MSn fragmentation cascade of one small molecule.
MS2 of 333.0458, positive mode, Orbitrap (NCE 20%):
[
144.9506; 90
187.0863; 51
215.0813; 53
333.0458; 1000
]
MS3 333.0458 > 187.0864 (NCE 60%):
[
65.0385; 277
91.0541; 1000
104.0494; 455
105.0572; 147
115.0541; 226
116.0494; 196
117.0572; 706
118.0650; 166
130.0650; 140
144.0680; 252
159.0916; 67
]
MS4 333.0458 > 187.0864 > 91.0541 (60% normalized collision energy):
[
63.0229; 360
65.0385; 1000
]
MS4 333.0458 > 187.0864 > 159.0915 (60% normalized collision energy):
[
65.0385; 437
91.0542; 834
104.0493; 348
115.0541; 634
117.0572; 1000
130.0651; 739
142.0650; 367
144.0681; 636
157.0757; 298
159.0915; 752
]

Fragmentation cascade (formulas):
C16H14ClN2O2S+ -(C5H3ClOS)-> C11H11N2O+ -(C4H4N2O)-> C7H7+
C16H14ClN2O2S+ -(C5H3ClOS)-> C11H11N2O+ -(CO)-> C10H11N2+
1. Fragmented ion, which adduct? [M+H]+
2. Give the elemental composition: C16H13ClN2O2S
3. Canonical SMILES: c1cc(C)c(-c2nc(C)co2)cc1NC(=O)c1ccc(Cl)s1
